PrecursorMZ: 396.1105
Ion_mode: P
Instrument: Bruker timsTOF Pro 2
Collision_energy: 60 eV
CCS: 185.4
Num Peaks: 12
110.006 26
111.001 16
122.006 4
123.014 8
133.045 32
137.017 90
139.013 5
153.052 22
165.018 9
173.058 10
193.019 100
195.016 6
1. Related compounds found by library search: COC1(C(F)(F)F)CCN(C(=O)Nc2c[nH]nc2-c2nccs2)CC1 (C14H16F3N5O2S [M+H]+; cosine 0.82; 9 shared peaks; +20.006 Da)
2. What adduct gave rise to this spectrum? [M+H]+
3. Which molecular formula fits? C17H16F3N5OS
4. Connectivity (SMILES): s1ccnc1-c1n[nH]cc1NC(=O)N(C)C(C)c1cccc(C(F)(F)F)c1
